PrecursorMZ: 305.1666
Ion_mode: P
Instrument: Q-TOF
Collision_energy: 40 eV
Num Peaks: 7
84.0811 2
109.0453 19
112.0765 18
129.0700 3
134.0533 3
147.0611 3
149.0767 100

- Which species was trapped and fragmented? [M+H]+
- State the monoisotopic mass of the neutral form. 304.1587
- Formula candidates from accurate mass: C18H25O2P (+0.4 ppm), C17H21FN2O2 (+2.0 ppm), C7H19F3N8O2 (+3.3 ppm), C9H20N8O4 (-4.7 ppm); 23 CHNOPSFCl formulas within 10 ppm
- What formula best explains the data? C17H21FN2O2
- Peak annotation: 149.0767 C10H10F+, 112.0765 C6H10NO+, 109.0453 C7H6F+
- Which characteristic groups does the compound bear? amide; lactam; benzene ring; aryl fluoride
- Connectivity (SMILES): C1(NC(=O)C2CCCC(=O)N2C)CCCc2cc(F)ccc21
- Compound: N-[(1S)-6-fluoro-1,2,3,4-tetrahydronaphthalen-1-yl]-1-methyl-6-oxopiperidine-2-carboxamide
